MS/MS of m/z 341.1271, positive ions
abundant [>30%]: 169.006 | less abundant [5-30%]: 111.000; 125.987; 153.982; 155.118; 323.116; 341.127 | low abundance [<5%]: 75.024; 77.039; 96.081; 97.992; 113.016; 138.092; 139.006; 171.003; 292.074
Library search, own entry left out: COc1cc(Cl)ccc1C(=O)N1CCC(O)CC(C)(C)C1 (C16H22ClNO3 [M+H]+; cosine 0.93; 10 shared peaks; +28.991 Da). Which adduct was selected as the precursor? [M+H]+. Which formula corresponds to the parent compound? C16H21ClN2O4. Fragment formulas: 323.116 C16H20ClN2O3+, 169.006 C8H6ClO2+, 125.987 C6H3ClO+. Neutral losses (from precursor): H2O (water) to 323.116. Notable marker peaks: 77.039 = phenyl. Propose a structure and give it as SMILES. C1N(C(=O)c2cc(Cl)ccc2OC)CCCC1(O)CC(=O)NC. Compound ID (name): 2-[1-(5-chloro-2-methoxybenzoyl)-3-hydroxypiperidin-3-yl]-N-methylacetamide. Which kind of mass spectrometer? Bruker timsTOF Pro 2. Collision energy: 20/40/60 eV combined. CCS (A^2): 177.8.
